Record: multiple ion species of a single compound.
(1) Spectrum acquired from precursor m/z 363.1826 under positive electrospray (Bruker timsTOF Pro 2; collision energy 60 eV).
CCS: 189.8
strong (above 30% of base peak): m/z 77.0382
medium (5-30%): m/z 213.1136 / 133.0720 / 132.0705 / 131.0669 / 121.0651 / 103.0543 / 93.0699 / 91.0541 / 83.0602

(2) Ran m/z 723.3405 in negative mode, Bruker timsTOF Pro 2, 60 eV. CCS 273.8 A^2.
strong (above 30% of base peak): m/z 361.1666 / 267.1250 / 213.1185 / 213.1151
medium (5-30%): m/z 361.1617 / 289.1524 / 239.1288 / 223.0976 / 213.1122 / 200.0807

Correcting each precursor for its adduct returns 362.1753 from 363.1826 as [M+H]+; 362.1739 from 723.3405 as [2M-H]-.
Question: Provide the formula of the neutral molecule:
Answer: C21H22N4O2
Question: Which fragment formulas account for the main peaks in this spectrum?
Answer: from the [2M-H]- precursor, 361.1666 C21H21N4O2-; 267.1250 C15H15N4O-; 213.1151 C12H13N4-
Question: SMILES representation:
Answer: Cc1ccc(NC(=O)C(C)Oc2ccccc2)c(-c2nc(C3CC3)n[nH]2)c1
